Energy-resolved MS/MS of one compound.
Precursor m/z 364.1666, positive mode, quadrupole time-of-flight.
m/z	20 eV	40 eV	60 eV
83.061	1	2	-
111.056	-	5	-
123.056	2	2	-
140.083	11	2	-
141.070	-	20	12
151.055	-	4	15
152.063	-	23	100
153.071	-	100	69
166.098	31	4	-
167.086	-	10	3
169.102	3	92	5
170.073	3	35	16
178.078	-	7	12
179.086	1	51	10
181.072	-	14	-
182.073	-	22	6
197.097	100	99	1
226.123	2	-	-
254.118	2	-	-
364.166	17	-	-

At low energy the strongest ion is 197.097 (C14H13O+), but at high energy 152.063 (C12H8+) outgrows it.
1. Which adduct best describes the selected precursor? [M+H]+
2. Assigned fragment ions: 197.097 C14H13O+, 179.086 C14H11+, 178.078 C14H10+, 169.102 C13H13+, 166.098 C8H12N3O+, 153.071 C12H9+, 152.063 C12H8+, 151.055 C12H7+
3. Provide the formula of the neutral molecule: C21H21N3O3
4. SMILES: CC(Oc1ccc(-c2ccccc2)cc1)C(=O)NCc1nc(C2CC2)no1
